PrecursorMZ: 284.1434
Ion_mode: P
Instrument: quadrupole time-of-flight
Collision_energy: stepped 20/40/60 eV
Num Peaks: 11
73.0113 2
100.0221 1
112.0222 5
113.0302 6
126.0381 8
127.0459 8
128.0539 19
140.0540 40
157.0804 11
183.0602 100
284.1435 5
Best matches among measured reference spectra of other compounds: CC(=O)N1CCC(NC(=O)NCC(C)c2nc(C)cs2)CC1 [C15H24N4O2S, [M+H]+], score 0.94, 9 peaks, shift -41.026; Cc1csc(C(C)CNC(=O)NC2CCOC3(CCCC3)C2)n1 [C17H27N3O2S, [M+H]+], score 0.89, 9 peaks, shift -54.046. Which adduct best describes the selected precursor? [M+H]+. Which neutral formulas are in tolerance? C13H21N3O2S (+2.4 ppm), C11H23FNO4P (+4.4 ppm), C10H20ClF2N5 (-5.0 ppm), C9H21N3O7 (-6.5 ppm); 19 CHNOPSFCl formulas within 10 ppm. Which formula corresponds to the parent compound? C13H21N3O2S. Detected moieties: urea; thiazole. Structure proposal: Cc1csc(C(C)CNC(=O)NC2CCOCC2)n1. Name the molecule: 3-[2-(4-methyl-1,3-thiazol-2-yl)propyl]-1-(oxan-4-yl)urea.
